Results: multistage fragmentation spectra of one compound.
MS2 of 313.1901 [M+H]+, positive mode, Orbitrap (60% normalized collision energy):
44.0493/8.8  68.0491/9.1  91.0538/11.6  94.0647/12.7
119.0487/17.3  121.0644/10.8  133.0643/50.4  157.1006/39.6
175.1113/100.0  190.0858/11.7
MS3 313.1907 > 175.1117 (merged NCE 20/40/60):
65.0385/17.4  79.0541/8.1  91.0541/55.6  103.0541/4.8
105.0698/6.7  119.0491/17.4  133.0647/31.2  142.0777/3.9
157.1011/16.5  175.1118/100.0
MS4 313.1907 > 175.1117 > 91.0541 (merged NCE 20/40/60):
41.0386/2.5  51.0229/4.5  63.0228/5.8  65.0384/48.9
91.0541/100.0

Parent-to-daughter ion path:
C19H25N2O2+ -(C7H10N2O)-> C12H15O+ -(C5H8O)-> C7H7+
{"formula": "C19H24N2O2", "smiles": "c1cc2c(cc1CC(=O)NCCn1cccc1)CCC(C)(C)O2"}
